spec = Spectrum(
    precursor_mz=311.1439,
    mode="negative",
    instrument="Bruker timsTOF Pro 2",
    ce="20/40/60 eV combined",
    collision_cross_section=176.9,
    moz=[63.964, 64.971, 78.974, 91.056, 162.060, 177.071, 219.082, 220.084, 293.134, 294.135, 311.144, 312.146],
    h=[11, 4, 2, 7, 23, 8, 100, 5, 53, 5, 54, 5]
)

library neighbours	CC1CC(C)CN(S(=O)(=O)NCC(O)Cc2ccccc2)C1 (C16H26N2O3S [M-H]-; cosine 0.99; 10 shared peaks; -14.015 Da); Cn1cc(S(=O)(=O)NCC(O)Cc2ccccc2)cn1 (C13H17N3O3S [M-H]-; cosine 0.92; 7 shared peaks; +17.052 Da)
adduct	[M-H]-
formula	C15H24N2O3S
fragments	293.134 C15H21N2O2S-, 219.082 C8H15N2O3S-, 162.060 C6H12NO2S-
neutral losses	H2O (water) to 293.134; C7H8 (toluene) to 219.082
smiles	c1cccc(CC(O)CNS(=O)(=O)N2CCCC(C)C2)c1
